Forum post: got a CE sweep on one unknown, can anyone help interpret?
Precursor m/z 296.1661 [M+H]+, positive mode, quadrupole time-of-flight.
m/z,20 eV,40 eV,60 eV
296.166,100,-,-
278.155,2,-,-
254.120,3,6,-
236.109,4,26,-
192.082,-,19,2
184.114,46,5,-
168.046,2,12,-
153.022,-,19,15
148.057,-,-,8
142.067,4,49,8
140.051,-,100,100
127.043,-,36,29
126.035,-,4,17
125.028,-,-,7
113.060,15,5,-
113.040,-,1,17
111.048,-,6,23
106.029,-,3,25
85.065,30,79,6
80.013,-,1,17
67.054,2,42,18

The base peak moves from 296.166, C16H23FNO3+, at the lowest energy to 140.051, C7H7FNO+, at the highest.
Q: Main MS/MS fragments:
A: 236.109 C13H15FNO2+, 192.082 C11H11FNO+, 184.114 C10H15FNO+, 168.046 C8H7FNO2+, 142.067 C7H9FNO+, 140.051 C7H7FNO+, 113.060 C6H9O2+, 113.040 C6H6FO+
Q: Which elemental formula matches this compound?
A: C16H22FNO3
Q: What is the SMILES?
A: COc1ccc(N(C(=O)C2CCOCC2)C(C)C)cc1F
